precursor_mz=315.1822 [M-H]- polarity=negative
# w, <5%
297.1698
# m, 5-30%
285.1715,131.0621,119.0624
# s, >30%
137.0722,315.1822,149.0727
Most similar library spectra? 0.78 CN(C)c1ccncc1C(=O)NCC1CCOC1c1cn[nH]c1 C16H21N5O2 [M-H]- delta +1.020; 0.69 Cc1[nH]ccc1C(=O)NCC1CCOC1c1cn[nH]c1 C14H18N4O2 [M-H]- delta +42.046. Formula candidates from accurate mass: C17H32OS2 (+0.1 ppm), C17H24N4O2 (-1.4 ppm), C14H25FN4O3 (-5.0 ppm), C15H29N2O3P (-6.7 ppm), C11H26F2N4O4 (-8.7 ppm); 19 CHNOPSFCl formulas within 10 ppm. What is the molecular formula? C17H24N4O2. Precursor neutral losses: CH2O (formaldehyde) to 285.1715. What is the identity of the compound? 1-ethyl-2,5-dimethyl-N-{[(2S,3R)-2-(1H-pyrazol-4-yl)oxolan-3-yl]methyl}-1H-pyrrole-3-carboxamide. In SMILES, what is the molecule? C1COC(c2cn[nH]c2)C1CNC(=O)c1cc(C)n(CC)c1C. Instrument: Bruker timsTOF Pro 2. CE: 20 eV. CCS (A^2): 182.2.
